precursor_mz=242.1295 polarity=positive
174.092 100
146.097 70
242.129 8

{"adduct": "[M+H]+", "formula": "C14H15N3O", "name": "1-{[4-(azetidine-1-carbonyl)phenyl]methyl}-1H-pyrazole", "smiles": "O=C(c1ccc(Cn2cccn2)cc1)N1CCC1", "instrument": "Bruker timsTOF Pro 2", "collision_energy": "20 eV", "ccs": "159.7"}
